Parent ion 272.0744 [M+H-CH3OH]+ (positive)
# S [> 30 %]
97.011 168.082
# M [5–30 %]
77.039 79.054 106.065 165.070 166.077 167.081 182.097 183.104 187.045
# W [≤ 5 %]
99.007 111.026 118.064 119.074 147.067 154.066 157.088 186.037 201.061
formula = C16H17NO3S
diagnostic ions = 77.039 = phenyl
smiles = COC(=O)c1ccc(C)c(NC(=O)CCc2cccs2)c1
instrument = Bruker timsTOF Pro 2
collision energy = 40 eV
ccs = 159.1
